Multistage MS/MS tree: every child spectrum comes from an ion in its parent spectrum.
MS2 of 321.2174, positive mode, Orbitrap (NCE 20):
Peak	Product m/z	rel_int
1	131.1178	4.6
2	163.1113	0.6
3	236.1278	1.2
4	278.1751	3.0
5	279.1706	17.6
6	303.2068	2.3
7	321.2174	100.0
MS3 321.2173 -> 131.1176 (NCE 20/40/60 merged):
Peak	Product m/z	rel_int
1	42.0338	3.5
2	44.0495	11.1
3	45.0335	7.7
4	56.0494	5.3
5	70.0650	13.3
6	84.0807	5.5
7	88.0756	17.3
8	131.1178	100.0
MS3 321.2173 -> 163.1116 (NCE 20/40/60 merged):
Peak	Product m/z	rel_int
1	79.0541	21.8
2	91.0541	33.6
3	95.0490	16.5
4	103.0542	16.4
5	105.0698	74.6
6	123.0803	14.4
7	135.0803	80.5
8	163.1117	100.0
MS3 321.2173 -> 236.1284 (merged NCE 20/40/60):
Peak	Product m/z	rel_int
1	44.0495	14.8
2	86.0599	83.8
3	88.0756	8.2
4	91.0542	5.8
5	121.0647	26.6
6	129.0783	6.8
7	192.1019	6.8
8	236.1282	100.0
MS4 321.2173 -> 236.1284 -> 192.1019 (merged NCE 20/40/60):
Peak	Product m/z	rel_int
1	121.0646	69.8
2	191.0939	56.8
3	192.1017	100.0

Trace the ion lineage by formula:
C18H29N2O3+ -(C12H14O2)-> C6H15N2O+
C18H29N2O3+ -(C7H14N2O2)-> C11H15O+
adduct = [M+H]+
formula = C18H28N2O3
smiles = c1cc(C(C)C)c(OCC(=O)N2CCN(CCO)CC2)cc1C
